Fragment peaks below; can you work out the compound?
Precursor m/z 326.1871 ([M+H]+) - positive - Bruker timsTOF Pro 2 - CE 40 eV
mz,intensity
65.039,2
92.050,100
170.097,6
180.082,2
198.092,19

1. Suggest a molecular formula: C19H23N3O2
2. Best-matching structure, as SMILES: O=C1NCCCCC1NCc1ccc(OCc2ccncc2)cc1
